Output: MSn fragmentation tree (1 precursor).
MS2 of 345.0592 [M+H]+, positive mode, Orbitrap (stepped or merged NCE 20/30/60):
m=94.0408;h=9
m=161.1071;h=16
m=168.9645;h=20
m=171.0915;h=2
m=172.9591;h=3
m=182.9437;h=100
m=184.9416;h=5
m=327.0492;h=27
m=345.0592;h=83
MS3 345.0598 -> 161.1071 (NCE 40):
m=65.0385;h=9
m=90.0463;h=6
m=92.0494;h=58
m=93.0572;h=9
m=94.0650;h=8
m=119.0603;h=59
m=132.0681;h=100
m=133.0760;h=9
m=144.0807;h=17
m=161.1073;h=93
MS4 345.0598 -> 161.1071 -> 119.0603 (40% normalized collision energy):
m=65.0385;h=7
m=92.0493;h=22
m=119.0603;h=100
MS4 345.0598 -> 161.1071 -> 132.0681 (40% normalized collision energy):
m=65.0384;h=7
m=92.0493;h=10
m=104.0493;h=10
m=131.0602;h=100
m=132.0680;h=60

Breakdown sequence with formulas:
C17H18BrN2O+ -(C7H5BrO)-> C10H13N2+ -(C3H6)-> C7H7N2+
C17H18BrN2O+ -(C7H5BrO)-> C10H13N2+ -(C2H5)-> C8H8N2+
Elemental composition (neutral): C17H17BrN2O
Assigned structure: O=C(Nc1ccccc1N1CCCC1)c1ccccc1Br
